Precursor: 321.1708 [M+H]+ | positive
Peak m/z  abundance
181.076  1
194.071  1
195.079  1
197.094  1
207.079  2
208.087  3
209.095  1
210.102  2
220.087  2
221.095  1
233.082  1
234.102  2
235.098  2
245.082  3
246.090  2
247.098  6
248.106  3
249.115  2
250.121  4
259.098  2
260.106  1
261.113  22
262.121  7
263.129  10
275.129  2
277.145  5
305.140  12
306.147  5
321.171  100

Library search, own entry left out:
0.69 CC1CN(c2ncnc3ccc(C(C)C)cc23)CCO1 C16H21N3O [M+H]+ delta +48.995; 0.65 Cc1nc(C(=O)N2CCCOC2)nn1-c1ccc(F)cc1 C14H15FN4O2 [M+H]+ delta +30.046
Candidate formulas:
C11H21F5N4O (-0.1 ppm), C19H20N4O (-0.6 ppm), C9H18F2N10O (+0.7 ppm), C13H25ClF4N2 (-2.2 ppm), C12H17FN10 (+4.2 ppm); 15 CHNOPSFCl formulas within 5 ppm
What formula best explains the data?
C19H20N4O
Give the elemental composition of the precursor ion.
C19H21N4O+
Which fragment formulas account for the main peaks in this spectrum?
305.140 C18H17N4O+; 277.145 C17H17N4+; 263.129 C16H15N4+; 261.113 C16H13N4+; 247.098 C15H11N4+
Tentative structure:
CC(C)c1cc(N2CCOCC2)n2c(nc3ccccc32)c1C#N
Instrument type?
Orbitrap ID-X, MSn scans merged into one pseudo-MS2
Energy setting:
NCE 20/40/60 merged
